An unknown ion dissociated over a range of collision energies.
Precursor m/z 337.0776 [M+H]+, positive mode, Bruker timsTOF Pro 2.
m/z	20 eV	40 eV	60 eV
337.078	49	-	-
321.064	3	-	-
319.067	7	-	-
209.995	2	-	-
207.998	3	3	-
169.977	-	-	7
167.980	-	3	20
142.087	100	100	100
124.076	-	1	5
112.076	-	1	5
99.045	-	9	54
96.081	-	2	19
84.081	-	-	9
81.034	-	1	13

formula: C16H17ClN2O2S
smiles: C(c1nc(-c2cccc(Cl)c2)cs1)N1CCC(C(=O)O)CC1
